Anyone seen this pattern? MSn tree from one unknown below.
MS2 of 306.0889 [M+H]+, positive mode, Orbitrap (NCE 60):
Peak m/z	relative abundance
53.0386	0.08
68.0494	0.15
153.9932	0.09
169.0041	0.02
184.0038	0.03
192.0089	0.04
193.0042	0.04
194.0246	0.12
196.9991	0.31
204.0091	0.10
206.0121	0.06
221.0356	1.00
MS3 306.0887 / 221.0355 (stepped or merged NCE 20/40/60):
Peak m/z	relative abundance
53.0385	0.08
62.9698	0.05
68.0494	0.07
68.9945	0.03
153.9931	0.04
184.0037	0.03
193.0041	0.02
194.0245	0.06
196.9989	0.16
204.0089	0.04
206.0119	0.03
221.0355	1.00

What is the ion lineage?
C12H15F3N3OS+, minus C4H7NO gives C8H8F3N2S+
FORMULA: C12H14F3N3OS
SMILES: O=C(NC1CC1)C1CCCN1c1ncc(C(F)(F)F)s1
